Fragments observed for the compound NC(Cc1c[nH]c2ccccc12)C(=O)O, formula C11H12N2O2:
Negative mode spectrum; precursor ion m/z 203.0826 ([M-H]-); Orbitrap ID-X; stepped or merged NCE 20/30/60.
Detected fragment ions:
strong (>30%): 74.0243 116.0501 203.0821
medium (5-30%): 72.0086 142.0658 159.0924 186.0557
weak (<5%): 130.0661
